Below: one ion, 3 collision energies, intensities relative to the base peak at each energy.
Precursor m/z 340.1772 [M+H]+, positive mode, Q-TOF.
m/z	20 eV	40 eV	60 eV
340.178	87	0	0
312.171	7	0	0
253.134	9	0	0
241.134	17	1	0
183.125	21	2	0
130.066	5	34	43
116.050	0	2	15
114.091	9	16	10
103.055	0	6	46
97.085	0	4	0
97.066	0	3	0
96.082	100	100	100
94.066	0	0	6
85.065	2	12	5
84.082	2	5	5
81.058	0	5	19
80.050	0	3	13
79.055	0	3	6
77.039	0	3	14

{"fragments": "241.134 C15H17N2O+, 183.125 C8H15N4O+, 130.066 C9H8N+, 116.050 C8H6N+, 114.091 C6H12NO+, 103.055 C8H7+, 96.082 C6H10N+, 85.065 C5H9O+", "formula": "C18H21N5O2", "smiles": "N#Cc1ccc(CCC(=O)N2CCCC(O)(Cn3ccnn3)C2)cc1"}
